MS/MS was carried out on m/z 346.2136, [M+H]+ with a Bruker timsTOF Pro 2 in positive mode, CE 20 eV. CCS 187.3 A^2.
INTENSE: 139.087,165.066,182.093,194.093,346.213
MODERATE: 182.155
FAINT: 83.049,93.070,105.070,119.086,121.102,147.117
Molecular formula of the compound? C19H27N3O3
Structural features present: methoxy, urea, pyridine
Molecular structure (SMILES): COc1ccc(C)nc1NC(=O)N1CC2(CCC2)C1C1CCOCC1
